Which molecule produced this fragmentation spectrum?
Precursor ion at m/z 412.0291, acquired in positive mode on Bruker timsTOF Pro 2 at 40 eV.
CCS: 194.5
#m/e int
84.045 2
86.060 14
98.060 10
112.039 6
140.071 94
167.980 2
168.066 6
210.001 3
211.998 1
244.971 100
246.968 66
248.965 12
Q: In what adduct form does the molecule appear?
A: [M+H]+
Q: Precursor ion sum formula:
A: C17H16Cl2N3O3S+
Q: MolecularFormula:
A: C17H15Cl2N3O3S
Q: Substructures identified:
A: amide; imide; benzene ring; thiazole; aryl chloride
Q: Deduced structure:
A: C1(=O)CCC(=O)N1CCCC(=O)Nc1nc(-c2cc(Cl)ccc2Cl)cs1
